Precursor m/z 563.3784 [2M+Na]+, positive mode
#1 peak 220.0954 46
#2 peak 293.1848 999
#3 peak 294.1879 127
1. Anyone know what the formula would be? C14H26N2O3
2. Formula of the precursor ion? C28H52N4NaO6+
3. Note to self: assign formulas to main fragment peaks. 220.0954 C10H15NNaO3+
4. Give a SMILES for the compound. O=C(NC1CCCCCC1C(=O)OC)N(CC)CC
5. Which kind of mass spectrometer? Bruker timsTOF Pro 2
6. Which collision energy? 20/40/60 eV combined
7. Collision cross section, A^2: 236.9
